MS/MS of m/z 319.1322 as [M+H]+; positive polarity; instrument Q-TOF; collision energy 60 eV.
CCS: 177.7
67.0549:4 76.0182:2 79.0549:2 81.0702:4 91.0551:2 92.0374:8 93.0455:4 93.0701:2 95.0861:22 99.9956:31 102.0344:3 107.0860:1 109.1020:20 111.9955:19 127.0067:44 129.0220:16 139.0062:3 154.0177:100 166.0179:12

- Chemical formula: C16H19ClN4O
- What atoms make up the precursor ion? C16H20ClN4O+
- Key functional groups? amide, pyridine, aryl chloride
- Propose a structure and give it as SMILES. O=C(CC1CC2CCC1C2)NCc1nnc2c(Cl)cccn12
